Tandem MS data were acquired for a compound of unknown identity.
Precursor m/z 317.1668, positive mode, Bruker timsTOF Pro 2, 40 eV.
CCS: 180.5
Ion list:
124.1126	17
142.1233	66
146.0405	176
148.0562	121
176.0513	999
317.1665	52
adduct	[M+H]+
neutral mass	316.1587
fragments	176.0513 C10H7FNO+, 148.0562 C9H7FN+, 146.0405 C9H5FN+, 142.1233 C8H16NO+
formula	C18H21FN2O2
groups	amide, benzene ring, pyridine, morpholine, aryl fluoride
smiles	CC1(C)CN(C(=O)c2cnc3ccc(F)cc3c2)CC(C)(C)O1
